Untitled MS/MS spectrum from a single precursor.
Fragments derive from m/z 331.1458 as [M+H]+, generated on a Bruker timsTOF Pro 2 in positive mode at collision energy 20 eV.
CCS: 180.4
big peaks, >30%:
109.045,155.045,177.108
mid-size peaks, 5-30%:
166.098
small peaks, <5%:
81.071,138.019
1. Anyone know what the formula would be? C18H19FN2O3
2. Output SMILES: C1CCCC1C(NC(=O)c1ccc(C(N)=O)o1)c1ccc(F)cc1
3. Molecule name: N2-[cyclopentyl(4-fluorophenyl)methyl]furan-2,5-dicarboxamide
